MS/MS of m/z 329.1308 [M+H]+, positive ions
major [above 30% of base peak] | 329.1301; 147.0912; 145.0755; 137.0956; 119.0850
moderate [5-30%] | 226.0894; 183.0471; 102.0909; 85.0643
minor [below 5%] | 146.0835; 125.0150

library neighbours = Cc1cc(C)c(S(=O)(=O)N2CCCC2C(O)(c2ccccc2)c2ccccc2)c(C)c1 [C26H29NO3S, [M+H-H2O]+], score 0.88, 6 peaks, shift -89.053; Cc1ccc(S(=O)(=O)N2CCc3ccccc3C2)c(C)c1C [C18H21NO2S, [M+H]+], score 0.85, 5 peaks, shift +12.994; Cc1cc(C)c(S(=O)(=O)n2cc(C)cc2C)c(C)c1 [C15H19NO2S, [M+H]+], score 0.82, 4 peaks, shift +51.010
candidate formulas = C20H21ClO2 (+1.6 ppm), C18H20N2O2S (-3.1 ppm), C9H22FN6O2PS (-3.5 ppm), C12H25ClN2O4S (+3.6 ppm); 30 CHNOPSFCl formulas within 5 ppm
formula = C18H20N2O2S
smiles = Cc1cc(C)c(S(=O)(=O)N2CCN=C2c2ccccc2)c(C)c1
instrument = Orbitrap ID-X
collision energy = NCE 30
